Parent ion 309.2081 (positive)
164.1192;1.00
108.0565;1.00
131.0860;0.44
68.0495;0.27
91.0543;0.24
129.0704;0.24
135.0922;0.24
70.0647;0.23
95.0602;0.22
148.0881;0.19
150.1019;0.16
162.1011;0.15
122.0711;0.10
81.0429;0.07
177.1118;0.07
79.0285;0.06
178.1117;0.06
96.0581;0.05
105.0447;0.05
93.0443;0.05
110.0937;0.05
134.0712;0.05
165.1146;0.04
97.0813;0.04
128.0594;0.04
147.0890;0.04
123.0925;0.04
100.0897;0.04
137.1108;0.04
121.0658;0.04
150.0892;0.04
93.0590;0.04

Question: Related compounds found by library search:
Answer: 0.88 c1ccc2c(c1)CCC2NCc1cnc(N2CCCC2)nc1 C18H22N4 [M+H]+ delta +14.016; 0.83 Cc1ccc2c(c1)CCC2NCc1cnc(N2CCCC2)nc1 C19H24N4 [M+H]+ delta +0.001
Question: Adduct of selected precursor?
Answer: [M+H]+
Question: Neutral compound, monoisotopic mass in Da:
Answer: 308.2001
Question: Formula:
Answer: C19H24N4
Question: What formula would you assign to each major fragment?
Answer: 164.1192 C9H14N3+; 131.0860 C10H11+; 129.0704 C10H9+; 108.0565 C5H6N3+; 95.0602 C5H7N2+; 91.0543 C7H7+; 70.0647 C4H8N+; 68.0495 C4H6N+
Question: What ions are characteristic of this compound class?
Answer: 91.0543 = benzyl/tropylium; 70.0647 = pyrrolinium (proline/pyrrolidine immonium)
Question: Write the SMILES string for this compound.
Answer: c1ccc2c(c1)CCCC2NCc1cnc(N2CCCC2)nc1
Question: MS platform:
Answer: Bruker timsTOF Pro 2
Question: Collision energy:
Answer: 60 eV
Question: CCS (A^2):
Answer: 172.6
